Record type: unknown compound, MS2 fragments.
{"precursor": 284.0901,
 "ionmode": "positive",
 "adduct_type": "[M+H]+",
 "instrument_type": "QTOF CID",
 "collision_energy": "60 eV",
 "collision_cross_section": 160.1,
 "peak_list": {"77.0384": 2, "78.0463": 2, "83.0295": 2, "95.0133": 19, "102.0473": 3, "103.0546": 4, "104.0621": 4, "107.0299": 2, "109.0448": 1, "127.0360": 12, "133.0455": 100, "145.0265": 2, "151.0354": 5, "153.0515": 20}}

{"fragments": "153.0515 C9H7F2+; 127.0360 C7H5F2+; 95.0133 C5H3O2+", "formula": "C14H12F3NO2", "groups": "amide; benzene ring; furan; trifluoromethyl", "smiles": "O=C(NCCc1ccc(C(F)(F)F)cc1)c1ccoc1"}
